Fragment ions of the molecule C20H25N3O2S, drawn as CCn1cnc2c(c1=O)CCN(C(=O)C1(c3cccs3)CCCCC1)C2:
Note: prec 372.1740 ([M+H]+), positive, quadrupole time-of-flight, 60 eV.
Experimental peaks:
97.0113 (100) | 92.0502 (28) | 135.0559 (25) | 80.0503 (14) | 123.0269 (8) | 81.0706 (8) | 108.0451 (7) | 107.0611 (7) | 65.0394 (6) | 163.0873 (6) | 117.0456 (6) | 123.0556 (4) | 90.0346 (4) | 79.0547 (3) | 178.0625 (3) | 151.0505 (3) | 180.0775 (2) | 165.0735 (2)
